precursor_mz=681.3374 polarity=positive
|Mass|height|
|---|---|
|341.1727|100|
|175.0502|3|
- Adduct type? [2M+H]+
- Provide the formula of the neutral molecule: C17H20N6O2
- Structure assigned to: 1-methyl-6-{4-[(1H-1,2,4-triazol-1-yl)methyl]piperidine-1-carbonyl}-2,3-dihydro-1H-1,3-benzodiazol-2-one
- SMILES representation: Cn1c(=O)[nH]c2ccc(C(=O)N3CCC(Cn4cncn4)CC3)cc21
- Which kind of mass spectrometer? Bruker timsTOF Pro 2
- CE: 20 eV
- Collision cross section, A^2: 241.1
